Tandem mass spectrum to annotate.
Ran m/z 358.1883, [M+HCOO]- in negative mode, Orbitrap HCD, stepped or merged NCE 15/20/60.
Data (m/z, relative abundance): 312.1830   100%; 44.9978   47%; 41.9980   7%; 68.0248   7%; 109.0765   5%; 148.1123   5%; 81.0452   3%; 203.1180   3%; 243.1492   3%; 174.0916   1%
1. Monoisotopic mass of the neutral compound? 313.1903
2. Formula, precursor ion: C18H24N5O3-
3. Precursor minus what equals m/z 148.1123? C8H10N4O3
4. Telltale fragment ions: 41.9980 = cyanate
5. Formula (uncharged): C17H23N5O
6. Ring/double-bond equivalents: 9
7. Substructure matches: urea; benzene ring
8. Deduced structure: CC(C)(C)c1ccc(NC(=O)N2CC(Cn3ccnn3)C2)cc1
